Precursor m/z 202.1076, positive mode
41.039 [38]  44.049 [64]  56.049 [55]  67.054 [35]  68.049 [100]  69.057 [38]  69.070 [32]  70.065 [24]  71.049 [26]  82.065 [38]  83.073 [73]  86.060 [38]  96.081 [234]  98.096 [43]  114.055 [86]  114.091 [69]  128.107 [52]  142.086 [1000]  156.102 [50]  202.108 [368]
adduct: [M+H]+
candidate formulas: C9H15NO4 (+1.1 ppm)
formula: C9H15NO4
fragments: 142.086 C7H12NO2+, 114.091 C6H12NO+, 114.055 C5H8NO2+, 96.081 C6H10N+, 83.073 C5H9N+, 68.049 C4H6N+, 56.049 C3H6N+, 44.049 C2H6N+
smiles: COC1CCCCN(CC(=O)O)C1=O
instrument: Orbitrap ID-X, MSn scans merged into one pseudo-MS2
collision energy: NCE 15/20/30/40/60 merged
